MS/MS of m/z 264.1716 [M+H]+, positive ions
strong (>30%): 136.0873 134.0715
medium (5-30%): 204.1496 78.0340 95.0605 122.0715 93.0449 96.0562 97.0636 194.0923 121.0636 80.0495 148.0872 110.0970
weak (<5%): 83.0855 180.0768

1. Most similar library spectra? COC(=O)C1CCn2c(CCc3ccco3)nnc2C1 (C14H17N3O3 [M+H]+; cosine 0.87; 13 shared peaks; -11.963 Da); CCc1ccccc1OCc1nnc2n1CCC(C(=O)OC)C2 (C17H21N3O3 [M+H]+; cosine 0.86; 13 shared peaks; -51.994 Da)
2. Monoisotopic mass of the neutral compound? 263.1634
3. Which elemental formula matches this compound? C14H21N3O2
4. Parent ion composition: C14H22N3O2+
5. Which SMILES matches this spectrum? COC(=O)C1CCn2c(CC3CCCC3)nnc2C1
6. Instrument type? Bruker timsTOF Pro 2
7. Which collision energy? 60 eV
8. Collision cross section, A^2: 162.8
